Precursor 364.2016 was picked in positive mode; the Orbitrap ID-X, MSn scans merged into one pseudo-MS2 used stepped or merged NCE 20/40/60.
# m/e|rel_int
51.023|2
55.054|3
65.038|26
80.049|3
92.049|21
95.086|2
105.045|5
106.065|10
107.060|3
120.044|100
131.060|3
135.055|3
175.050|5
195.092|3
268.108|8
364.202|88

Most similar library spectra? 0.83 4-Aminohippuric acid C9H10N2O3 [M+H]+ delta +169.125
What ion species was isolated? [M+H]+
Which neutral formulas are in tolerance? C19H29ClF3N (+0.7 ppm), C14H29N5O4S (+0.8 ppm), C22H25N3O2 (-1.0 ppm), C11H27F2N5O6 (+3.8 ppm); 21 CHNOPSFCl formulas within 5 ppm
Assigned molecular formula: C22H25N3O2
Top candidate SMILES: O=C1C(c2cccnc2)N(CC2CCCCC2)C(=O)CN1c1ccccc1
Give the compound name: 4-(CYCLOHEXYLMETHYL)-1-PHENYL-3-(PYRIDIN-3-YL)PIPERAZINE-2,5-DIONE
